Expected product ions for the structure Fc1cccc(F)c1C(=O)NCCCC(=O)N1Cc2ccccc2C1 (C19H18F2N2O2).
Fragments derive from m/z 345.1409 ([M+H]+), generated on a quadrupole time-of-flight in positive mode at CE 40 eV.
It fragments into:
91.055 3 C7H7+
113.020 3 C6H3F2+
118.066 3
119.049 3
120.081 19
141.015 100 C7H3F2O+
146.061 48
188.108 74
